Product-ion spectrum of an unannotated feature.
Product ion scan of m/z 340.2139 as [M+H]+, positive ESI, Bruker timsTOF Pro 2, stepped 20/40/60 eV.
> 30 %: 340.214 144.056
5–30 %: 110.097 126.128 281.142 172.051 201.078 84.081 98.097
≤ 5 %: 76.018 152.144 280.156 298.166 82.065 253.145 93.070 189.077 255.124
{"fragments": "144.056 C8H6N3+; 126.128 C8H16N+; 110.097 C7H12N+", "formula": "C19H25N5O", "smiles": "CC(C)N1C2CCC1CN(C(=O)c1cc(-n3cccn3)ccn1)CC2"}
